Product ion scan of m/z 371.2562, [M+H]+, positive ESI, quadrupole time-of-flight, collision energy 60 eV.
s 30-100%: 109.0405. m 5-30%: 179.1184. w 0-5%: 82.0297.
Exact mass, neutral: 370.2481. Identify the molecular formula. C20H30N6O. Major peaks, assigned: 179.1184 C10H15N2O+, 109.0405 C5H5N2O+. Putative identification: N-methyl-N-{1-[5-methyl-1-(3-methylbutyl)-1H-pyrazole-4-carbonyl]piperidin-4-yl}pyridazin-3-amine. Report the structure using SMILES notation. Cc1c(C(=O)N2CCC(N(C)c3cccnn3)CC2)cnn1CCC(C)C.
